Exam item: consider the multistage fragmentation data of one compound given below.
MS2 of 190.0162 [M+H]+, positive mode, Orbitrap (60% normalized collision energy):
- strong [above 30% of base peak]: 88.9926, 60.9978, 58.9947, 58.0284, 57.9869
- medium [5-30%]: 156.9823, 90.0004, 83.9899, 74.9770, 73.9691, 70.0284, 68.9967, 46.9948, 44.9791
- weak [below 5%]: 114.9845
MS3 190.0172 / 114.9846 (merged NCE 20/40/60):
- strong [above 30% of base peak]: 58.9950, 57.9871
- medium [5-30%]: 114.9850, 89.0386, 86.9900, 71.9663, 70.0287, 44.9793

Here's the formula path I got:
C6H8NO4S+, minus C2H5NO2 gives C4H3O2S+
Question: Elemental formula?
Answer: C6H7NO4S
Question: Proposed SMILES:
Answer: COc1nsc(OC)c1C(=O)O
